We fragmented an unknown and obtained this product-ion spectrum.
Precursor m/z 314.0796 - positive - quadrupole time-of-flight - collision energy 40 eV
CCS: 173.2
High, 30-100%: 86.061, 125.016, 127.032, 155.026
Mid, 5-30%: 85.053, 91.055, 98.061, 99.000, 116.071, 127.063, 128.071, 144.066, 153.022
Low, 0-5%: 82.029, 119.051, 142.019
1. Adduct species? [M+H]+
2. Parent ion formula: C14H17ClNO5+
3. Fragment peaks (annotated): 155.026 C8H8ClO+; 128.071 C6H10NO2+; 127.032 C7H8Cl+; 125.016 C7H6Cl+; 86.061 C4H8NO+
4. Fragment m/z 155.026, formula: C8H8ClO+
5. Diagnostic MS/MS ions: 125.016 = chlorobenzyl
6. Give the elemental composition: C14H16ClNO5
7. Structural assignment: Cc1cc(OCC(=O)N2CCOC(C(=O)O)C2)ccc1Cl
